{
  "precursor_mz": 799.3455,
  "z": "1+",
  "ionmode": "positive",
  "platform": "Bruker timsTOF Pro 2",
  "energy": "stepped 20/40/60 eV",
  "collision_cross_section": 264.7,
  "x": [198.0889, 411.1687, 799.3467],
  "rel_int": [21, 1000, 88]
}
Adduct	[2M+Na]+
Formula	C24H24N2O3
Fragments	411.1687 C24H24N2NaO3+
Smiles	COc1ccc2ccccc2c1CNC(=O)N1CCC2(C1)OCc1ccccc12
